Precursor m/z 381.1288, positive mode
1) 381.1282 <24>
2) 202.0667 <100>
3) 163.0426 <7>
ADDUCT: [M+H]+
NEUTRAL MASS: 380.1206
FORMULA: C18H21FN2O4S
GROUPS: sulfonamide; benzene ring; pyridine; aryl fluoride
SMILES: O=S(=O)(CCC1CCCO1)NCc1ccc(Oc2cccc(F)c2)nc1
INSTRUMENT: Bruker timsTOF Pro 2
COLLISION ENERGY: 20 eV
CCS: 193.8
